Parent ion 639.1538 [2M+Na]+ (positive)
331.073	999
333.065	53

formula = C14H16N2O4S
instrument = Bruker timsTOF Pro 2
collision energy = stepped 20/40/60 eV
ccs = 234.9
